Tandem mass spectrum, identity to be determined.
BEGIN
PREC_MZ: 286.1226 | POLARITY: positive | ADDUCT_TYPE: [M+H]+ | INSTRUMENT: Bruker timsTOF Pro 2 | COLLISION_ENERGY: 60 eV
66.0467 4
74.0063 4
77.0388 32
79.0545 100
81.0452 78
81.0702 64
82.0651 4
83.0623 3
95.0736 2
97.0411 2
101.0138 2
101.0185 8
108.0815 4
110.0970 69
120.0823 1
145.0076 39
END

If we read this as [M+H]+, the neutral should be 286.1226 - 1.0073 = 285.1153 Da.
For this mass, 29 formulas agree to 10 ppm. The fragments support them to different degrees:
C10H13F2N7O +1.3 ppm, 90%
C12H19N3O3S +2.1 ppm, 100%
C13H20NO4P +8.2 ppm, 96%
m/z 101.0185 cannot arise from C13H20NO4P, but from C12H19N3O3S it is readily C3H5N2S+.
The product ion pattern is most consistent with C12H19N3O3S (mass error +2.1 ppm, RDBE 5).
Fragment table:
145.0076 C4H5N2O2S+, loss of C8H15NO
110.0970 C7H12N+, loss of C5H8N2O3S
81.0702 C6H9+, loss of C6H11N3O3S
81.0452 C4H5N2+, loss of C8H15NO3S
79.0545 C6H7+, loss of C6H13N3O3S
The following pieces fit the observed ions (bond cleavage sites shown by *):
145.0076 *S(=O)(=O)c1cn(C)cn1
81.0702 *CC1(*)CCCC1
81.0452 *c1cn(C)cn1
79.0545 *CC1(*)CCCC1
Structure: Cn1cnc(S(=O)(=O)N2CCOC3(CCCC3)C2)c1 (C12H19N3O3S).
